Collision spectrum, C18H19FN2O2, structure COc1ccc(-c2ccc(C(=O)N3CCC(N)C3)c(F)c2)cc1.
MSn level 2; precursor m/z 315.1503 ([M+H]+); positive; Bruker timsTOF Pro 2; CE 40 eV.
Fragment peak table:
158.0534, int 5 / 170.0537, int 5 / 186.0483, int 16 / 201.0716, int 21 / 214.0431, int 6 / 229.0669, int 100
